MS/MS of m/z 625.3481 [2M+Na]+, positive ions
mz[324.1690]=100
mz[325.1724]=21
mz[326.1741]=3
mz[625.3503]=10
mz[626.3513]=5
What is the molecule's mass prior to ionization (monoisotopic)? 301.1790
Elemental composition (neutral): C17H23N3O2
Formula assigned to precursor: C34H46N6NaO4+
Which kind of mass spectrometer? Bruker timsTOF Pro 2
Energy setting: 20 eV
Collision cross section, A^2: 261.6
